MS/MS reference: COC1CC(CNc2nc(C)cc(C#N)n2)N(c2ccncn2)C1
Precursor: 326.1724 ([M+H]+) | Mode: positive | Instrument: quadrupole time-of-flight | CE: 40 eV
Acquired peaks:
MEDIUM: 82.0656 [C5H8N+],108.0562 [C5H6N3+],134.0721 [C7H8N3+],137.0591,147.0672 [C7H7N4+],152.0823 [C7H10N3O+],173.0827 [C9H9N4+],282.1352 [C15H16N5O+],326.1724 [C16H20N7O+] | LARGE: 120.0562 [C6H6N3+],160.0875 [C9H10N3+],192.1138 [C10H14N3O+],199.0985 [C11H11N4+]
CCS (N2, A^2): 177.1
